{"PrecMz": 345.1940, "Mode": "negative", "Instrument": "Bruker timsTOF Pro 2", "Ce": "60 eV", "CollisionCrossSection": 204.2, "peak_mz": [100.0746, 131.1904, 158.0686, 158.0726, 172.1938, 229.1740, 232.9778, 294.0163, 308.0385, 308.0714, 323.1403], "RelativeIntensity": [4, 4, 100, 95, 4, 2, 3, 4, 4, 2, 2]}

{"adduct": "[M-H]-", "formula": "C18H26N4O3", "groups": "alcohol; methoxy; urea; benzene ring; pyrazole", "smiles": "COCCC(CO)NC(=O)Nc1cc(-c2ccccc2)nn1C(C)C"}
